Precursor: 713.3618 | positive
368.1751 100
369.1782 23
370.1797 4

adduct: [2M+Na]+
formula: C19H24FN3O2
instrument: Bruker timsTOF Pro 2
collision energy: 40 eV
ccs: 270.7
